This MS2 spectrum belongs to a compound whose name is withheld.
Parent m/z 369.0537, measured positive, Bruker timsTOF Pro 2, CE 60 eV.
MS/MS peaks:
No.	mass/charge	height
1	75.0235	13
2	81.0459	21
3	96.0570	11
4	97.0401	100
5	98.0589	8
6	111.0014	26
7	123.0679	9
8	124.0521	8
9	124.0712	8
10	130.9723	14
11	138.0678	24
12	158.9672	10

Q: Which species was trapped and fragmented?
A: [M+H]+
Q: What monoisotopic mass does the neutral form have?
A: 368.0458
Q: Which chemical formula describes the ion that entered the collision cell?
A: C13H14ClN6O3S+
Q: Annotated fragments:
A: 158.9672 C6H4ClOS+, 130.9723 C5H4ClS+, 97.0401 C4H5N2O+, 96.0570 C4H6N3+, 81.0459 C4H5N2+, 75.0235 C6H3+
Q: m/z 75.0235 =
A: C6H3+
Q: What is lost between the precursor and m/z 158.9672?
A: C7H10N6O2
Q: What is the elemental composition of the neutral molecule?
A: C13H13ClN6O3S
Q: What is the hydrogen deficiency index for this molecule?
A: 10
Q: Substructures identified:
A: aniline nitrogen, sulfonamide, benzene ring, aryl chloride
Q: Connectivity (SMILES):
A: Cc1nc(Cn2nnc(NS(=O)(=O)c3ccc(Cl)cc3)c2C)no1
